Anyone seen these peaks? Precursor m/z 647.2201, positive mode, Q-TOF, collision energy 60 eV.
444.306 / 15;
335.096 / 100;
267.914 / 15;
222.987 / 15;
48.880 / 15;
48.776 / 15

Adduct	[2M+Na]+
Formula	C14H20N2O4S
